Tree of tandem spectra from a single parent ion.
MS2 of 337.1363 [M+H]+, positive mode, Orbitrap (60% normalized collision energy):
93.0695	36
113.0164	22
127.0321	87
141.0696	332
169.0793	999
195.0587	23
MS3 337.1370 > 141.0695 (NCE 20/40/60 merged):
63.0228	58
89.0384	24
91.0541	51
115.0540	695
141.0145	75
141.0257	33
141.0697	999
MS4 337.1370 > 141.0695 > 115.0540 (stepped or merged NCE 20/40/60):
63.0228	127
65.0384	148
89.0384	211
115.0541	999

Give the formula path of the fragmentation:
C20H21N2OS+ -(C9H12N2OS)-> C11H9+ -(C2H2)-> C9H7+
Q: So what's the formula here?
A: C20H20N2OS
Q: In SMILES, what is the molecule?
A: C(=O)(Cc1cccc2ccccc12)Nc1nc2c(s1)CC(C)CC2
